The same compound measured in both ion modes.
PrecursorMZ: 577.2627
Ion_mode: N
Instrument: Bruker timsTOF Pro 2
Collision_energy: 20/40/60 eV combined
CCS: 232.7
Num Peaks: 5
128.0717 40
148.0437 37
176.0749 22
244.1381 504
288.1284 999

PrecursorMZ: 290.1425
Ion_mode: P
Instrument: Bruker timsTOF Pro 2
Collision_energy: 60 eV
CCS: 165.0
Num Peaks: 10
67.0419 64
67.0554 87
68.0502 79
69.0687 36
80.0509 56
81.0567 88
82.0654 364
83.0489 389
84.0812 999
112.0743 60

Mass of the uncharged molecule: 289.1350 from 577.2627 as [2M-H]-; 289.1352 from 290.1425 as [M+H]+.
- Identify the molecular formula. C13H23NO4S
- Identify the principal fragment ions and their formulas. from the [M+H]+ precursor, 84.0812 C5H10N+, 83.0489 C5H7O+, 82.0654 C5H8N+, 81.0567 C5H7N+, 67.0554 C5H7+
- Suggested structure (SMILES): CC1CN(S(=O)(=O)CC2CCCCC2)CC1C(=O)O
